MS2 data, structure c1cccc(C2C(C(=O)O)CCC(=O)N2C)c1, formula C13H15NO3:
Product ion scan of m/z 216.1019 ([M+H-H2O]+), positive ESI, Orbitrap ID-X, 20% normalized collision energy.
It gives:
mass/charge,int (%),label
143.0487,89,C10H7O+
156.1017,29,
157.0643,46,C11H9O+
185.0594,100,C12H9O2+
216.1030,23,
